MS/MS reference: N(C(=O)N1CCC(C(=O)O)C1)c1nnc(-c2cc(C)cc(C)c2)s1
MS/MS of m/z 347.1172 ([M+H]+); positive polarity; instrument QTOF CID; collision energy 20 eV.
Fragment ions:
x <- c(98.0608, 116.0710, 142.0506, 206.0753, 232.0545, 347.1180)
relInt <- c(4, 32, 6, 6, 87, 100)
annotation <- c("C5H8NO+", "C5H10NO2+", "C6H8NO3+", "C10H12N3S+", "C11H10N3OS+", "C16H19N4O3S+")
Collision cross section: 188.7
